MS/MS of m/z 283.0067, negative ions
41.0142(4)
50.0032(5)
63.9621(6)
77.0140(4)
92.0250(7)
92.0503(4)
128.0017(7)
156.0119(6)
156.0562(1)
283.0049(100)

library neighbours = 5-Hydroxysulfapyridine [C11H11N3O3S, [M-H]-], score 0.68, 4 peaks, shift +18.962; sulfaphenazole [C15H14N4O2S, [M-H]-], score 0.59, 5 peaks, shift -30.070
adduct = [M-H]-
candidate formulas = C7H12N2O6S2 (+1.1 ppm), C10H9ClN4O2S (+1.8 ppm), C7H10ClFN4O3S (-2.3 ppm), C8H5FN6O3S (+4.2 ppm); 30 CHNOPSFCl formulas within 5 ppm
formula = C10H9ClN4O2S
precursor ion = C10H8ClN4O2S-
class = Benzenoids > Benzene and substituted derivatives > Benzenesulfonamides
smiles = Nc1ccc(S(=O)(=O)Nc2ccc(Cl)nn2)cc1
name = Sulfachloropyridazine
instrument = Orbitrap ID-X, MSn scans merged into one pseudo-MS2
collision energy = NCE 20/40/45/60 merged
